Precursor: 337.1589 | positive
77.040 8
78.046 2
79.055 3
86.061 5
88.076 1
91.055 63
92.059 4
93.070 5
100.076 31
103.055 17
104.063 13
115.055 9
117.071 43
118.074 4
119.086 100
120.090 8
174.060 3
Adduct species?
[M+H]+
Which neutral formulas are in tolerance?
C14H25FN2O4S (-0.8 ppm), C15H29O4PS (-2.4 ppm), C17H24N2O3S (+2.6 ppm), C16H26ClFO4 (+3.7 ppm); 50 CHNOPSFCl formulas within 10 ppm
Suggest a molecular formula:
C17H24N2O3S
Annotated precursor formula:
C17H25N2O3S+
Major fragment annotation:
119.086 C9H11+, 117.071 C9H9+, 115.055 C9H7+, 104.063 C8H8+, 103.055 C8H7+, 100.076 C5H10NO+, 91.055 C7H7+, 77.040 C6H5+
Characteristic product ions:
100.076 = methylene-morpholinium; 91.055 = benzyl/tropylium; 77.040 = phenyl
Detected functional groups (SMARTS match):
amide; thioether; benzene ring; morpholine
Proposed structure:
Cc1ccc(C(C)NC(=O)CSCC(=O)N2CCOCC2)cc1
MS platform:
Bruker timsTOF Pro 2
Which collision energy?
60 eV
Collision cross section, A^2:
184.7
